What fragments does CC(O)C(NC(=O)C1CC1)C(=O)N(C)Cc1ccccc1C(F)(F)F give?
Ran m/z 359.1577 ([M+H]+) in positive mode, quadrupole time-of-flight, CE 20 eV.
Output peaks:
strong: [190.0838 [C9H11F3N+]]
medium: [142.0863 [C7H12NO2+], 170.0823 [C8H12NO3+]]
weak: [159.0452, 159.0491, 191.0811]
Ion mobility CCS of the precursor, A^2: 174.8
